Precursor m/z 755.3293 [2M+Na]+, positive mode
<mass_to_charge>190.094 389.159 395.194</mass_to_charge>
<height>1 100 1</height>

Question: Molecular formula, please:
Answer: C20H22N4O3
Question: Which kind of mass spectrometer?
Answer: Bruker timsTOF Pro 2
Question: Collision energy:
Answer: 40 eV
Question: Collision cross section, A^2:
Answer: 264.5
